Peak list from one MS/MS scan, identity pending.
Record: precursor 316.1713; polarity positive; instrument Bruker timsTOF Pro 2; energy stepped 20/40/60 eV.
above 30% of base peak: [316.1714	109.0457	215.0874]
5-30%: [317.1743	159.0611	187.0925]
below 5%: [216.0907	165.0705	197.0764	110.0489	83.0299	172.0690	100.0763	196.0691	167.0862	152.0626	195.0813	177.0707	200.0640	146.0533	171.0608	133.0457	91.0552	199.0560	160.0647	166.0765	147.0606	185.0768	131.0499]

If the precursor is [M+H]+, then M = 316.1713 - 1.0073 = 315.1640 Da.
Taking C19H22FNO2 from the 27 candidates at 10 ppm (+1.8 ppm error, RDBE 9).
With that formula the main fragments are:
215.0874 C14H12FO+, loss of C5H11NO
197.0764 C14H10F+, loss of C5H13NO2
196.0691 C14H9F+, loss of C5H14NO2
187.0925 C13H12F+, loss of C6H11NO2
172.0690 C12H9F+, loss of C7H14NO2
109.0457 C7H6F+, loss of C12H17NO2; fluorobenzyl
100.0763 C5H10NO+, loss of C14H13FO
Interpreted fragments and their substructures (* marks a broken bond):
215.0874 *Cc1cccc(OCc2ccccc2F)c1
109.0457 *Cc1ccccc1F
100.0763 *N1CCCC1CO
Identified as OCC1CCCN1Cc1cccc(OCc2ccccc2F)c1 (molecular formula C19H22FNO2).
